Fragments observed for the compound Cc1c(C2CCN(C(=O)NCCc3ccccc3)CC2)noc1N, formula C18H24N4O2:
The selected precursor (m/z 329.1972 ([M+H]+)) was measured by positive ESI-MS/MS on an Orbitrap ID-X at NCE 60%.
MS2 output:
42.034 (48) = C2H4N+
55.054 (62) = C4H7+
56.049 (99) = C3H6N+
67.054 (166) = C5H7+
68.049 (56) = C4H6N+
70.065 (96) = C4H8N+
79.054 (80) = C6H7+
80.049 (64) = C5H6N+
82.065 (97) = C5H8N+
84.080 (65) = C5H10N+
94.065 (431) = C6H8N+
96.080 (252) = C6H10N+
105.033 (53) = C7H5O+
108.080 (235) = C7H10N+
109.076 (82) = C6H9N2+
120.081 (219) = C8H10N+
137.107 (629) = C8H13N2+
159.042 (77) = C8H5N3O+
165.102 (1000) = C9H13N2O+
188.070 (63)
